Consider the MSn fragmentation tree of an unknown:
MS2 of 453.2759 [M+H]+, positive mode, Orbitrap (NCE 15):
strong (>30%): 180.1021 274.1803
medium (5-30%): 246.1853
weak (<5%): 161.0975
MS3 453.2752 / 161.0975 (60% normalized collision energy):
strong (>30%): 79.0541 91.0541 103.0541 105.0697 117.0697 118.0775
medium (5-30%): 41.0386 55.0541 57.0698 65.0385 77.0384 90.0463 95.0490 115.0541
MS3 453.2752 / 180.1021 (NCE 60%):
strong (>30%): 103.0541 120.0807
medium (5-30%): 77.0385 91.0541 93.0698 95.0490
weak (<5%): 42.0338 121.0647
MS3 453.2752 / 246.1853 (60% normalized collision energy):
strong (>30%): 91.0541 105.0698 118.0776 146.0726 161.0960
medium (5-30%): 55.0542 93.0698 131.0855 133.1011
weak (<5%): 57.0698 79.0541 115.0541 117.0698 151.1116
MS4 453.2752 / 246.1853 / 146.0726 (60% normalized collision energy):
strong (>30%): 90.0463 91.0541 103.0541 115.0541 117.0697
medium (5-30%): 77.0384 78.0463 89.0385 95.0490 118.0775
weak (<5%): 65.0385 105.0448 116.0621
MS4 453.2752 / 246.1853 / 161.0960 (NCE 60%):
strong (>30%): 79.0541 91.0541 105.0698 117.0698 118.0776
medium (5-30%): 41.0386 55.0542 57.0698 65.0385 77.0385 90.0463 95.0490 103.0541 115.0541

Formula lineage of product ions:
C27H37N2O4+, minus C17H23NO2 gives C10H14NO2+
C27H37N2O4+, minus C11H13NO3 gives C16H24NO+, minus C6H14N gives C10H10O+
C27H37N2O4+, minus C11H13NO3 gives C16H24NO+, minus C5H11N gives C11H13O+
FORMULA: C27H36N2O4
SMILES: COC(=O)C(Cc1ccccc1)NC(=O)C(CC(C)C)NC(=O)c1ccc(C(C)(C)C)cc1
